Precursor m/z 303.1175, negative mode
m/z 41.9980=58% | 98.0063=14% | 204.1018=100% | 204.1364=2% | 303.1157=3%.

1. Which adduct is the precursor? [M-H]-
2. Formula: C16H20N2O2S
3. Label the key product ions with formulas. 41.9980 CNO-
4. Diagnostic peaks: 41.9980 = cyanate
5. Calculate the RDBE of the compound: 8
6. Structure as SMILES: c1ccccc1CCC(C)(O)CNC(=O)Nc1cccs1
7. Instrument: Orbitrap ID-X
8. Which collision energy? 20% (normalized)
